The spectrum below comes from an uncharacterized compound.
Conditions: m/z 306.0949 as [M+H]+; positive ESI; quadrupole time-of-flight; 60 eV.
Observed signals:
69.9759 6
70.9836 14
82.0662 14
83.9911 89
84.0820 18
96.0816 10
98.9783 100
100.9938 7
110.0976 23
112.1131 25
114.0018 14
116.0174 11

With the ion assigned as [M+H]+, the free molecule has mass 306.0949 - 1.0073 = 305.0876.
Elemental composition C11H19N3O3S2 (+2.8 ppm, RDBE 4), picked from 46 formulas within 10 ppm.
Major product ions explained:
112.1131 C7H14N+, loss of C4H6N2O3S2
110.0976 C7H12N+, loss of C4H8N2O3S2
98.9783 C3HNOS+, loss of C8H19N2O2S
84.0820 C5H10N+, loss of C6H10N2O3S2
83.9911 C3H2NS+, loss of C8H18N2O3S
Interpreted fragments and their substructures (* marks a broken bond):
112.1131 *C1CCCC1N(C)C
110.0976 *C1CCCC1N(C)C
98.9783 *Oc1cc(*)sn1
83.9911 *c1cc(*)sn1
Verdict: N-[(1S,2S)-2-(dimethylamino)cyclopentyl]-3-methoxy-1,2-thiazole-5-sulfonamide, formula C11H19N3O3S2, SMILES CN(C)C1CCCC1NS(=O)(=O)c1cc(OC)ns1.
